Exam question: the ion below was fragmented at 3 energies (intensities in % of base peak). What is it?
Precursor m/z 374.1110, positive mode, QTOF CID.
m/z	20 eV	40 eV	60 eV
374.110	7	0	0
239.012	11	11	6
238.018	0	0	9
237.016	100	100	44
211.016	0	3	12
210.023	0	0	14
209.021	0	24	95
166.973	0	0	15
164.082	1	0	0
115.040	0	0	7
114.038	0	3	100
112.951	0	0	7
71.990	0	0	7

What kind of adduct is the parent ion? [M+H]+. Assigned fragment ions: 237.016 C10H9N2OS2+, 209.021 C9H9N2S2+, 166.973 C6H3N2S2+. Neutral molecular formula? C17H19N5OS2. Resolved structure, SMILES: O=C(c1cc2sc(N3CCCC3)nc2s1)N1CCC(n2cccn2)C1. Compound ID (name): 1-{1-[2-(pyrrolidin-1-yl)thieno[2,3-d][1,3]thiazole-5-carbonyl]pyrrolidin-3-yl}-1H-pyrazole.
